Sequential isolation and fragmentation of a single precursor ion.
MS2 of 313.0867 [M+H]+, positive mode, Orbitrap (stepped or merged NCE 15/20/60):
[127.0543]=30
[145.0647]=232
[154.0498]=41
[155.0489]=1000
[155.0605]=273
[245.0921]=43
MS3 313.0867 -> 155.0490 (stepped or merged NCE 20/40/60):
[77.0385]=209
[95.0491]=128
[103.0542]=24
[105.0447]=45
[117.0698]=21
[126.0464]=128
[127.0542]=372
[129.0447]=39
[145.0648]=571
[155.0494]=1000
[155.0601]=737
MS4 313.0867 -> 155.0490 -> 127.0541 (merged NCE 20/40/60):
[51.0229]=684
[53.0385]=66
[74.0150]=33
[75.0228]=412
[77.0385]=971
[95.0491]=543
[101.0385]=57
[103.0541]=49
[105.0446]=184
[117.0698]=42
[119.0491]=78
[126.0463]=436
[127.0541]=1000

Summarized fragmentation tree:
C14H13N6OS+ -(C3H6N6S)-> C11H7O+ -(CO)-> C10H7+
Q: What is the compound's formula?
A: C14H12N6OS
Q: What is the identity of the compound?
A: N-[(2-methyltetrazol-5-yl)carbamothioyl]naphthalene-2-carboxamide
Q: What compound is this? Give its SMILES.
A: Cn1nnc(NC(=S)NC(=O)c2ccc3ccccc3c2)n1
